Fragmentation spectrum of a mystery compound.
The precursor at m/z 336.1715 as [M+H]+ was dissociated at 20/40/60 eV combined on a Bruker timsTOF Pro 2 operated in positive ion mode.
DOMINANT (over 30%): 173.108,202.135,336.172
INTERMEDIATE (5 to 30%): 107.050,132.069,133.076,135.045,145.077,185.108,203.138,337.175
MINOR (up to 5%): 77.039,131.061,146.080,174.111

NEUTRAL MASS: 335.1634
FRAGMENTS: 202.135 C12H16N3+; 173.108 C11H13N2+; 135.045 C8H7O2+
FORMULA: C20H21N3O2
SMILES: Cc1ccc(O)c(C(=O)N2CCCC(c3nc4ccccc4[nH]3)C2)c1
